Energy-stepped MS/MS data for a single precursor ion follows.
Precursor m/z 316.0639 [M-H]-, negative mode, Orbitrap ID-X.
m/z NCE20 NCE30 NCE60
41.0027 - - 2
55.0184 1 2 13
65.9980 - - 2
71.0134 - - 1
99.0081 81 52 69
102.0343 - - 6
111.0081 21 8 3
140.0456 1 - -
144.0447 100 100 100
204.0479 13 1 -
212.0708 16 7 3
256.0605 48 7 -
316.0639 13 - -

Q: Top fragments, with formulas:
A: 256.0605 C14H10NO4-; 212.0708 C13H10NO2-; 204.0479 C11H10NOS-; 144.0447 C9H6NO-; 111.0081 C5H3O3-; 99.0081 C4H3O3-; 55.0184 C3H3O-
Q: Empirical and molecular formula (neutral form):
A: C16H15NO4S
Q: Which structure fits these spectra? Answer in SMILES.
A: O=C(O)CC1CC(C(=O)c2ccccc2)=C2SCCN2C1=O
